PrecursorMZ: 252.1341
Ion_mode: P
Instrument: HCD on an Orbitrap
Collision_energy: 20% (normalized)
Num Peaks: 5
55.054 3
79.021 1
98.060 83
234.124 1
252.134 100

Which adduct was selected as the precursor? [M+H]+. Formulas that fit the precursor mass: C10H19F2N3S (+0.2 ppm), C12H17N3O3 (-0.7 ppm), C7H18ClN7O (+2.7 ppm). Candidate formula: C12H17N3O3. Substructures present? amide; pyrrolidine. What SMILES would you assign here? o1c(C(=O)N2CCCC2)nnc1C1CCOCC1.
